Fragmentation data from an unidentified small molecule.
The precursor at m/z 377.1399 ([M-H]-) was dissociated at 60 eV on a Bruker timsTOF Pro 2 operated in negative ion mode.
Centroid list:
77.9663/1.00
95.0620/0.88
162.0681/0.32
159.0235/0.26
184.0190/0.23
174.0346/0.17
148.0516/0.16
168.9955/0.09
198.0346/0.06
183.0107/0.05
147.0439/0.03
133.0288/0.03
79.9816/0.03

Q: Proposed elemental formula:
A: C16H22N6O3S
Q: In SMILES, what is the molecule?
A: Cc1c(S(=O)(=O)NC2CC(=O)N(C3CC3)C2c2ccnn2C)cnn1C
